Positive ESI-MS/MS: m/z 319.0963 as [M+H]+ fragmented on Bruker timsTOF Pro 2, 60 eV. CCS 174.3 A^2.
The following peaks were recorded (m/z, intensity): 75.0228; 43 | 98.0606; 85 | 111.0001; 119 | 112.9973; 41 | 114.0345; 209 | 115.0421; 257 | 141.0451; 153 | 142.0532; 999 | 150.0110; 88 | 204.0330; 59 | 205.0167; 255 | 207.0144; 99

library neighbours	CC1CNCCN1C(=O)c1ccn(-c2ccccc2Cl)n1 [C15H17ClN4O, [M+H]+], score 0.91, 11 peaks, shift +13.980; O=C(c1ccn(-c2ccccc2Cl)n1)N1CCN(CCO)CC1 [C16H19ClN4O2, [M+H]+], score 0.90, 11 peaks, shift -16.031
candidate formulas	C10H18ClF3N4S (-0.8 ppm), C15H15ClN4O2 (+2.1 ppm), C9H19FN2O7S (-2.1 ppm), C11H21F2O4PS (+7.5 ppm); 75 CHNOPSFCl formulas within 10 ppm
formula	C15H15ClN4O2
groups	amide; lactam; benzene ring; pyrazole; aryl chloride
smiles	CN1CCC(NC(=O)c2ccn(-c3ccccc3Cl)n2)C1=O
